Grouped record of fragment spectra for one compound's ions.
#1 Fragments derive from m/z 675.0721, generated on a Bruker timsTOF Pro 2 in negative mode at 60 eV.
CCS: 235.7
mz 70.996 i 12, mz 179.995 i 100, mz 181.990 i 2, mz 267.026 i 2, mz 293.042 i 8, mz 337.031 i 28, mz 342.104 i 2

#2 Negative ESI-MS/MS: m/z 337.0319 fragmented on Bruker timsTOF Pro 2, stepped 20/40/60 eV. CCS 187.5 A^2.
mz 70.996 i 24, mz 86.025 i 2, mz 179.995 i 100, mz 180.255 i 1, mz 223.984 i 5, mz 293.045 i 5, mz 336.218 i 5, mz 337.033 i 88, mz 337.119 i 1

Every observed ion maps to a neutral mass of 338.0397 from 675.0721 as [2M-H]-; 338.0392 from 337.0319 as [M-H]-.
FORMULA	C14H14N2O4S2
FRAGMENTS	from the [M-H]- precursor, 179.995 C8H6NS2-
NAME	4-[4-methyl-2-(thiophen-2-yl)-1,3-thiazole-5-carbonyl]morpholine-2-carboxylic acid
SMILES	Cc1nc(-c2cccs2)sc1C(=O)N1CCOC(C(=O)O)C1
